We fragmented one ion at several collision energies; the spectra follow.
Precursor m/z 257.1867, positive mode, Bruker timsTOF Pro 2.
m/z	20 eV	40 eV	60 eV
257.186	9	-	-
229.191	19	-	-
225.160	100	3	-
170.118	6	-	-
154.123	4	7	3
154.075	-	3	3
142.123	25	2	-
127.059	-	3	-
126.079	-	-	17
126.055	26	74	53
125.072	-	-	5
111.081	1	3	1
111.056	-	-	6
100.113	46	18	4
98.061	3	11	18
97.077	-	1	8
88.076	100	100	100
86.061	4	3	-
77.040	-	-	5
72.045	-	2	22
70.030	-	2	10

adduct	[M+H]+
fragments	229.191 C12H25N2O2+, 225.160 C12H21N2O2+, 142.123 C8H16NO+, 126.079 C6H10N2O+, 126.055 C6H8NO2+, 100.113 C6H14N+, 98.061 C5H8NO+, 88.076 C4H10NO+
formula	C13H24N2O3
smiles	COCCN1CCC(=O)NC(CC(C)(C)C)C1=O
